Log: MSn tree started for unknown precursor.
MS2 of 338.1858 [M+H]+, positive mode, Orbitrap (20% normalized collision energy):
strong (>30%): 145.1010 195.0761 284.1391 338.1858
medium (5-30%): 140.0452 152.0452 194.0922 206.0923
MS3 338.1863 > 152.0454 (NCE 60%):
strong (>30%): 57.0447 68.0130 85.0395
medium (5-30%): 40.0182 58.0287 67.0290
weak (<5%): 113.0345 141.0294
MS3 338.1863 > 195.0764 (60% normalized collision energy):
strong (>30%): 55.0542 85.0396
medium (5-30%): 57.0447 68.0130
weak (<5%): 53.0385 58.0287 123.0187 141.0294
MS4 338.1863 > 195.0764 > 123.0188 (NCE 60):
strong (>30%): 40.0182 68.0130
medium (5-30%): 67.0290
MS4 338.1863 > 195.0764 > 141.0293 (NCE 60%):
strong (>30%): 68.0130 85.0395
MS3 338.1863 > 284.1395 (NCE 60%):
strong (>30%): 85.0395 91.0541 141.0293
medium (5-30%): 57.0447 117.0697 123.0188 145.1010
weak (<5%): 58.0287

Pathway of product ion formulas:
C20H24N3O2+ -(C14H18)-> C6H6N3O2+
C20H24N3O2+ -(C4H6)-> C16H18N3O2+
Deduce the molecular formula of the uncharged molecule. C20H23N3O2
What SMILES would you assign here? O=C(c1cnc(OCC2CC2)cn1)N1CCCC1Cc1ccccc1
Proposed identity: 2-(2-benzylpyrrolidine-1-carbonyl)-5-(cyclopropylmethoxy)pyrazine
